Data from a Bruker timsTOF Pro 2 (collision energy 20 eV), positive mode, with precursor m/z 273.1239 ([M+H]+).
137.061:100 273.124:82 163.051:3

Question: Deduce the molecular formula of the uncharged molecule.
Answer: C15H16N2O3
Question: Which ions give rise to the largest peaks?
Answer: 137.061 C8H9O2+
Question: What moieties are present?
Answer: amide; pyridine; furan
Question: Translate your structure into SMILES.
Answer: CCc1oc(C(=O)N2CCOc3ncccc32)cc1C
